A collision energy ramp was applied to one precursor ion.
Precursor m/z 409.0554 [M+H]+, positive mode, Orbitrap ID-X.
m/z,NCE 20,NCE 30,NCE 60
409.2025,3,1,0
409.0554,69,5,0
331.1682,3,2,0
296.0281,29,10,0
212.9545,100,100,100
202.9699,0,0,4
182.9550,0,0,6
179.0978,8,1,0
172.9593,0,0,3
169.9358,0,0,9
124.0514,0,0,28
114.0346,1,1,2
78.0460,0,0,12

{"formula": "C18H18BrFN2O3", "smiles": "COc1ccc(Br)c(C(=O)N2CCC(COc3ccc(F)cn3)C2)c1"}
